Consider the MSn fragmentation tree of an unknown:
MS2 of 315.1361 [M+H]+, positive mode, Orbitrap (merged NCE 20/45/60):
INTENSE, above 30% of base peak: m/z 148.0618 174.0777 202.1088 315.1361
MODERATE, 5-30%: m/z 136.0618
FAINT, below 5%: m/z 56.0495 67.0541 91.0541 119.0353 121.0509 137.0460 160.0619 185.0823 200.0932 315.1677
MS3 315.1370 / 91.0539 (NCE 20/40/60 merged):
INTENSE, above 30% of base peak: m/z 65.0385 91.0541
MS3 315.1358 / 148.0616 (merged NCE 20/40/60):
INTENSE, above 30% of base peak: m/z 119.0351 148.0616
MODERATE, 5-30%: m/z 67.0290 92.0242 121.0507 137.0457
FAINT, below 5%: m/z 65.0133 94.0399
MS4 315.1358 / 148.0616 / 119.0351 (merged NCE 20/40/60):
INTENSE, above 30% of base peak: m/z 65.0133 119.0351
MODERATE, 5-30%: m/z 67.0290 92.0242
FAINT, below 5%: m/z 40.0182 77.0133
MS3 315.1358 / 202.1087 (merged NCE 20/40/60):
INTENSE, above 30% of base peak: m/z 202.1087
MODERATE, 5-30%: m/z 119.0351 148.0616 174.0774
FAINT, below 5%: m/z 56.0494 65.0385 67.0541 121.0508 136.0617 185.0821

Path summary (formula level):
C15H16FN6O+, minus C9H10FNO gives C6H6N5+, minus CH3N gives C5H3N4+
C15H16FN6O+, minus C5H4FNO gives C10H12N5+
Neutral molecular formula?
C15H15FN6O
Structure, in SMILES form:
C(Oc1ccc(F)cn1)C1CCN(c2ncnc3nc[nH]c23)C1
